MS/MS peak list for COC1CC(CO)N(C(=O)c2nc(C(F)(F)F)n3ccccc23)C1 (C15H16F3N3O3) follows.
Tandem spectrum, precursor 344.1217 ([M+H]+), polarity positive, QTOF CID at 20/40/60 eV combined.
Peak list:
78.035  3%
82.066  3% C5H8N+
90.035  9%
114.092  16% C6H12NO+
135.036  2%
185.033  12% C8H4F3N2+
213.028  100% C9H4F3N2O+
326.112  12% C15H15F3N3O2+
344.122  18% C15H17F3N3O3+
